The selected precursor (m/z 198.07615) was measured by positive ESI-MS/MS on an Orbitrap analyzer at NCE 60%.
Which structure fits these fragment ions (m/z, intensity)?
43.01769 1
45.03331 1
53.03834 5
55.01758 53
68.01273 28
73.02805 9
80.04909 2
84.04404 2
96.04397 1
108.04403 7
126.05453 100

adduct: [M+H]+
formula: C9H11NO4
class: Pyridines and derivatives
smiles: Cc1cc(O)cc(=O)n1CCC(=O)O
